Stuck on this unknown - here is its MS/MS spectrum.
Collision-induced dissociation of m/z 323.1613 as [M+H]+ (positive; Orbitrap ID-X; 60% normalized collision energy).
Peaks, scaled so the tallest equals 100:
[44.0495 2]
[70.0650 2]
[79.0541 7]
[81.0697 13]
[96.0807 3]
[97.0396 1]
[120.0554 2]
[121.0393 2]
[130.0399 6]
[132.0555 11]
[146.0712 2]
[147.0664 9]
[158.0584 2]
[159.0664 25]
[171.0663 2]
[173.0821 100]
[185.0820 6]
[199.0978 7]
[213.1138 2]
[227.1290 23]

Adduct [M+H]+ -> M = 323.1613 - 1.0073 = 322.1540 Da
For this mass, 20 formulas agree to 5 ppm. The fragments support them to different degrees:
C13H23FN2O6 0.0 ppm, 30%
C17H18N6O -0.6 ppm, 100%
C9H22N8O3S +1.4 ppm, 30%
C9H20ClFN10 -1.5 ppm, 29%
C14H19FN6O2 -4.1 ppm, 100%
Equal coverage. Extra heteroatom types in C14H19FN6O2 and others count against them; C17H18N6O stands (-0.6 ppm, RDBE 12).
Top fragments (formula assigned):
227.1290 C13H15N4+, loss of C4H4N2O
199.0978 C11H11N4+, loss of C6H8N2O
173.0821 C9H9N4+, loss of C8H10N2O
159.0664 C8H7N4+, loss of C9H12N2O
147.0664 C7H7N4+, loss of C10H12N2O
132.0555 C7H6N3+, loss of C10H13N3O
130.0399 C7H4N3+, loss of C10H15N3O
81.0697 C6H9+, loss of C11H10N6O
79.0541 C6H7+, loss of C11H12N6O
Confirmed: c1cnc(OCC2CCCN(c3ncnc4ncccc34)C2)nc1 (C17H18N6O).
